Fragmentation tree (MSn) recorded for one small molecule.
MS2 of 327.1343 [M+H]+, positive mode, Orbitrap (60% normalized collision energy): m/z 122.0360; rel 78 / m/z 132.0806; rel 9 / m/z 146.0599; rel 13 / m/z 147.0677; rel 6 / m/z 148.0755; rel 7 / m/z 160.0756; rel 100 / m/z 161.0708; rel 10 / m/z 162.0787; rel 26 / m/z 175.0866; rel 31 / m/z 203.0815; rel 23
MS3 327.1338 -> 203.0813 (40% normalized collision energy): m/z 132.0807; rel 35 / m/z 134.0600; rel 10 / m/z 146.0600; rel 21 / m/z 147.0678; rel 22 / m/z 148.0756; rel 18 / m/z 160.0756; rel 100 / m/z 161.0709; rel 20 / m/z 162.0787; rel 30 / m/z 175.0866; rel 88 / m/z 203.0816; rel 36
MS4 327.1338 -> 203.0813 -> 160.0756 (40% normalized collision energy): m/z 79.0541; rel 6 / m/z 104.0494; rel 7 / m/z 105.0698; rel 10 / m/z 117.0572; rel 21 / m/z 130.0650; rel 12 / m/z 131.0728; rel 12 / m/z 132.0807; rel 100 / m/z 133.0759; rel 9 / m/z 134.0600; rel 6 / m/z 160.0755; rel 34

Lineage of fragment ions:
C18H19N2O4+ -(C7H8O2)-> C11H11N2O2+ -(CHNO)-> C10H10NO+
1. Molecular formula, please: C18H18N2O4
2. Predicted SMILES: c1cc2c(cc1NC(=O)COc1ccccc1OC)CC(=O)N2C
